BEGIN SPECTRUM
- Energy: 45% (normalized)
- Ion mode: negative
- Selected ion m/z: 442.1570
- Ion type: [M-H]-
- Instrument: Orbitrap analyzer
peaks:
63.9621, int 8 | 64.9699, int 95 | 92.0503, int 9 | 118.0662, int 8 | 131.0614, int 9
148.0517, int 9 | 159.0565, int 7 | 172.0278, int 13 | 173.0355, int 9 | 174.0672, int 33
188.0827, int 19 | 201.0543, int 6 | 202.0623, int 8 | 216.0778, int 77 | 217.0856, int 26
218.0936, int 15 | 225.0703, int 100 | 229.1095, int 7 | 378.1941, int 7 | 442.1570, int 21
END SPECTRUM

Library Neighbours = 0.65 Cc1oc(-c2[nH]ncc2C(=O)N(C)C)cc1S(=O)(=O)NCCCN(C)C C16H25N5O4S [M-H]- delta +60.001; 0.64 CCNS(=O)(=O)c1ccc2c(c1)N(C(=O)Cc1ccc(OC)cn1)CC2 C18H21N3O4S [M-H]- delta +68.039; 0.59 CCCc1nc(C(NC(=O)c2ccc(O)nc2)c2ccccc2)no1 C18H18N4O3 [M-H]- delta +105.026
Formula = C21H25N5O4S
Fragments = 225.0703 C10H13N2O2S-; 217.0856 C11H11N3O2-; 216.0778 C11H10N3O2-; 174.0672 C9H8N3O-; 64.9699 HO2S-
Name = N,N-DIMETHYL-5-{5-METHYL-4-[(4-PHENYLPIPERAZIN-1-YL)SULFONYL]FURAN-2-YL}-1H-PYRAZOLE-4-CARBOXAMIDE
Smiles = Cc1oc(-c2[nH]ncc2C(=O)N(C)C)cc1S(=O)(=O)N1CCN(c2ccccc2)CC1
